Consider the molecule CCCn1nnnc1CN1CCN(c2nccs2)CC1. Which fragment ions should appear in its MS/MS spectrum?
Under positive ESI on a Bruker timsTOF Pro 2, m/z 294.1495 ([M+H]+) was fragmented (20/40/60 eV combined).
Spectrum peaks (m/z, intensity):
80.0498 ... 7
82.0654 ... 21
100.0218 ... 6
101.0169 ... 9
127.0328 ... 41
153.0485 ... 13
182.0752 ... 100
294.1500 ... 7
Ion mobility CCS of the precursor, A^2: 164.5
